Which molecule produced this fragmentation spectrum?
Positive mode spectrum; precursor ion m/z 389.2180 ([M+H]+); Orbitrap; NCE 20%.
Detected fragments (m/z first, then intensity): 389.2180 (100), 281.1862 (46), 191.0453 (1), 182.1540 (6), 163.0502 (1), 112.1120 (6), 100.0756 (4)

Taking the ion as [M+H]+, the neutral mass is 389.2180 - 1.0073 = 388.2107 Da.
5 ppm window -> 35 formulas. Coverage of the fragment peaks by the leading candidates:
C20H28N4O4 -0.9 ppm, 100%
C15H29ClN8O2 +1.3 ppm, 98%
C14H29N8O3P +1.8 ppm, 98%
C13H28N10O2S -2.6 ppm, 100%
Rather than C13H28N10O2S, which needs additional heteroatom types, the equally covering C20H28N4O4 is selected (-0.9 ppm, RDBE 9).
Observed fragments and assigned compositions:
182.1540 C11H20NO+, loss of C9H9N3O3
112.1120 C7H14N+, loss of C13H15N3O4
100.0756 C5H10NO+, loss of C15H19N3O3; methylene-morpholinium
Identified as O=C(CCc1nc(-c2ccco2)no1)N1CCC(CCN2CCOCC2)CC1 (molecular formula C20H28N4O4).
